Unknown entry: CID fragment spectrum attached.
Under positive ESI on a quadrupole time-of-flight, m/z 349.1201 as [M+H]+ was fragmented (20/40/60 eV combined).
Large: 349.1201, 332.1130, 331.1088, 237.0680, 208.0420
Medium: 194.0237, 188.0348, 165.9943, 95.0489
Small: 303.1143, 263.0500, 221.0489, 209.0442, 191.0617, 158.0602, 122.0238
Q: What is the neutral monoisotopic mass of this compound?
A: 348.1119
Q: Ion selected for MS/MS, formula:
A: C15H20F3N2O2S+
Q: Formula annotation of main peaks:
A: 331.1088 C15H18F3N2OS+, 237.0680 C11H13N2O2S+, 208.0420 C10H10NO2S+, 165.9943 C5H3F3NS+, 95.0489 C6H7O+
Q: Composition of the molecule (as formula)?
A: C15H19F3N2O2S
Q: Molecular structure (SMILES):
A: O=C(N1CCCC(c2nc(C(F)(F)F)cs2)C1)C1(O)CCCC1
